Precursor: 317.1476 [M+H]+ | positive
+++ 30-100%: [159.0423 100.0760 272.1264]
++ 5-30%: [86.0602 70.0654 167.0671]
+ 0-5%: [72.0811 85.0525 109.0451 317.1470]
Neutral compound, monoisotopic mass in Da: 316.1399
Which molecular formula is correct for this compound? C15H19F3N2O2
Ion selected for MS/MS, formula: C15H20F3N2O2+
Formula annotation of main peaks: 272.1264 C14H17F3NO+, 167.0671 C10H9F2+, 159.0423 C8H6F3+, 100.0760 C5H10NO+, 86.0602 C4H8NO+, 85.0525 C4H7NO+, 72.0811 C4H10N+, 70.0654 C4H8N+
Diagnostic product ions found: 100.0760 = methylene-morpholinium
Molecular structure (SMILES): NC(=O)C1CN(CCCc2ccc(C(F)(F)F)cc2)CCO1
Which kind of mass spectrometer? Bruker timsTOF Pro 2
Energy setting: 40 eV
CCS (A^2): 163.5
